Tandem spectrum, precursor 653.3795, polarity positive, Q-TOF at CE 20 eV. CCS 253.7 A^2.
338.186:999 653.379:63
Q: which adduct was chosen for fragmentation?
[2M+Na]+
Molecular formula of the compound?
C18H25N3O2
